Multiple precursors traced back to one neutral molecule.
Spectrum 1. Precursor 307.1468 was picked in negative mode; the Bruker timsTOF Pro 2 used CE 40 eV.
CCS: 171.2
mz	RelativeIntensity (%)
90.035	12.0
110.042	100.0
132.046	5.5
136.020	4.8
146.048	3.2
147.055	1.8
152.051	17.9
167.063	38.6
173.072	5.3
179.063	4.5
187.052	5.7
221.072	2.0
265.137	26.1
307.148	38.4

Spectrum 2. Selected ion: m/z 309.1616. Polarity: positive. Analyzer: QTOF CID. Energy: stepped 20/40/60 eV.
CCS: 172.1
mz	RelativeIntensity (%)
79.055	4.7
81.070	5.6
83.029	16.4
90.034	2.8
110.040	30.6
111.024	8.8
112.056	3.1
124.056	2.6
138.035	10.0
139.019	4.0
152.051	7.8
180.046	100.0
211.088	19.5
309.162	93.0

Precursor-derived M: 308.1541 from 307.1468 as [M-H]-; 308.1543 from 309.1616 as [M+H]+.
Question: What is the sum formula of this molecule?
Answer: C16H21FN2O3
Question: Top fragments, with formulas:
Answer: from the [M-H]- precursor, 265.137 C14H18FN2O2-; 167.063 C8H8FN2O-; 152.051 C8H7FNO-; 110.042 C6H5FN-; 90.035 C6H4N-
Question: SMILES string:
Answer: CC(=O)Nc1ccc(F)c(C(=O)N(C)CC2CCCCO2)c1
